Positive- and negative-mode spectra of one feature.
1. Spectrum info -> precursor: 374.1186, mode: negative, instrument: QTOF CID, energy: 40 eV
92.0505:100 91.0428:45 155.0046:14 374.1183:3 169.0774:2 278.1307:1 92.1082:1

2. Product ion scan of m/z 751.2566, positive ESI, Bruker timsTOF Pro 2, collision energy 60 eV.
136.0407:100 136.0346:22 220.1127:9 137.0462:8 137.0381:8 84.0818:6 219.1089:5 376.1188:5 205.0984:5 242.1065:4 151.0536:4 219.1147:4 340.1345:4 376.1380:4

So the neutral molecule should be 375.1259 from 374.1186 as [M-H]-, 375.1247 from 751.2566 as [2M+H]+.
Top-ranked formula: C18H21N3O4S. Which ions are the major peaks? from the [M-H]- precursor, 155.0046 C6H5NO2S-; 92.0505 C6H6N-; 91.0428 C6H5N-. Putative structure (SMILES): COc1ncccc1C(=O)N1CCCC(S(=O)(=O)Nc2ccccc2)C1. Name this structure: 1-(2-methoxypyridine-3-carbonyl)-N-phenylpiperidine-3-sulfonamide.
